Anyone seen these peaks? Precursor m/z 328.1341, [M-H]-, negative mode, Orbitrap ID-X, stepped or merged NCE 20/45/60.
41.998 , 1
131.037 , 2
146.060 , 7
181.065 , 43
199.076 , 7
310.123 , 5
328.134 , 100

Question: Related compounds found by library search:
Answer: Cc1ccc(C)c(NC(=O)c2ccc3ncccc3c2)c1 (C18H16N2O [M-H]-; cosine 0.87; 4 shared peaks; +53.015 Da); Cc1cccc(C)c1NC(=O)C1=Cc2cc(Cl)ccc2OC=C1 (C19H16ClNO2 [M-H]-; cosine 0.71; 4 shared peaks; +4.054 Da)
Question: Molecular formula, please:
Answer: C22H19NO2
Question: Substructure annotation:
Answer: amide; ketone; benzene ring
Question: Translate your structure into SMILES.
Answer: CCc1ccccc1NC(=O)c1ccc(C(=O)c2ccccc2)cc1
